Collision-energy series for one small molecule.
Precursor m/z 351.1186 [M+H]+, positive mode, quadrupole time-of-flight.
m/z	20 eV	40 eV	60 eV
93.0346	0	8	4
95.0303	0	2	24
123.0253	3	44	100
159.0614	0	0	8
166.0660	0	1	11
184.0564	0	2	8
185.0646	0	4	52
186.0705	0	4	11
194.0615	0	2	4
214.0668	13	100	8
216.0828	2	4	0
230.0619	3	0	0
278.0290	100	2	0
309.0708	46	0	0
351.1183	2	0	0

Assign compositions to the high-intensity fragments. 309.0708 C14H14FN2O3S+, 278.0290 C13H9FNO3S+, 214.0668 C13H9FNO+, 95.0303 C6H4F+. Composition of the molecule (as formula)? C17H19FN2O3S. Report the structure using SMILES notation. CC(C)N(C)S(=O)(=O)c1ccc(NC(=O)c2ccccc2F)cc1.
